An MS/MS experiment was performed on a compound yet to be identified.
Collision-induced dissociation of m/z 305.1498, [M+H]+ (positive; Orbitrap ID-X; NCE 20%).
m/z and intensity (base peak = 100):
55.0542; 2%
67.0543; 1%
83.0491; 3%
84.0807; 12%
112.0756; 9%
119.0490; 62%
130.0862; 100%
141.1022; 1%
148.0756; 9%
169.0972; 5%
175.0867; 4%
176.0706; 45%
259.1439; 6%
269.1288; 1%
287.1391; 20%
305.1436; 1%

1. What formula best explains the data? C16H20N2O4
2. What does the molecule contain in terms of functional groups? carboxylic acid, amide, benzene ring
3. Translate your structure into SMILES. Cc1cccc(C(=O)NCC(=O)NCC2(C(=O)O)CCC2)c1
